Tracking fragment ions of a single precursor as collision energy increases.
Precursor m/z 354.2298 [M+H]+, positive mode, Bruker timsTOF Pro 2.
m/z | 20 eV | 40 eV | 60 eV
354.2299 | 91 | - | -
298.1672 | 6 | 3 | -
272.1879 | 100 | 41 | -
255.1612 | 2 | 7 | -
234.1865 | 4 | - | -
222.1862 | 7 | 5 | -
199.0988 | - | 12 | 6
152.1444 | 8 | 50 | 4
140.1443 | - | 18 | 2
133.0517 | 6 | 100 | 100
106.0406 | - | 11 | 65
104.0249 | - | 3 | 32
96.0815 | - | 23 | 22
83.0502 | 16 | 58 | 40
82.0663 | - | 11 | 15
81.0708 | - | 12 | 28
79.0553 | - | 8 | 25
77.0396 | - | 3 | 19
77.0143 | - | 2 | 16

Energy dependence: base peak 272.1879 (C15H22N5+) at low CE -> 133.0517 (C6H5N4+) at high CE.
1. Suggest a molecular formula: C20H27N5O
2. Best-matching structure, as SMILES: CC(C)C1N(c2cnc(C#N)cn2)CC12CCN(C(=O)C1CC1C)CC2
